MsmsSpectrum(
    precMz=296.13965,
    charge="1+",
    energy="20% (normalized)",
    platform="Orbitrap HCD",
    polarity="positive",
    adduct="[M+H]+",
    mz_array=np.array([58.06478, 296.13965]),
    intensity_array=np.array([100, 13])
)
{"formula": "C17H17N3O2", "smiles": "CN(C)CC(=O)Nc1ccc2[nH]c(=O)c3ccccc3c2c1", "name": "PJ34"}
